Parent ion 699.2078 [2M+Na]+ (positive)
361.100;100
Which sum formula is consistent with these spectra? C19H18N2O2S. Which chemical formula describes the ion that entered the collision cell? C38H36N4NaO4S2+. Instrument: Bruker timsTOF Pro 2. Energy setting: 60 eV. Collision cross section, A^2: 253.2.
